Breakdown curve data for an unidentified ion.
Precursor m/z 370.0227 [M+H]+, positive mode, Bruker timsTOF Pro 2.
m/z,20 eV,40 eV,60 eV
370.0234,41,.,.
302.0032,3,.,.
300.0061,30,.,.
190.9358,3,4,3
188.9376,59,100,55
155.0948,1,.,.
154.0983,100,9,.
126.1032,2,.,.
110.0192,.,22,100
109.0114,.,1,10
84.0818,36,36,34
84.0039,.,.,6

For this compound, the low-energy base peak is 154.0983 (C7H12N3O+) and the high-energy base peak is 110.0192 (C6H6S+).
Question: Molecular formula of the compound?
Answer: C14H16BrN3O2S
Question: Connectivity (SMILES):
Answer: CC(C(=O)N1CCCCC1c1ncon1)c1ccc(Br)s1
Question: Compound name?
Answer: 2-(5-bromothiophen-2-yl)-1-[2-(1,2,4-oxadiazol-3-yl)piperidin-1-yl]propan-1-one
